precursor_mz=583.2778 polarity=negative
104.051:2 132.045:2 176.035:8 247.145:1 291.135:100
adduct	[2M-H]-
neutral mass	292.1423
formula	C15H20N2O4
fragments	291.135 C15H19N2O4-, 176.035 C9H6NO3-
rdbe	7
smiles	CC1CC(O)CN(C(=O)NCc2cccc(C(=O)O)c2)C1
instrument	Bruker timsTOF Pro 2
collision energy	40 eV
ccs	237.5
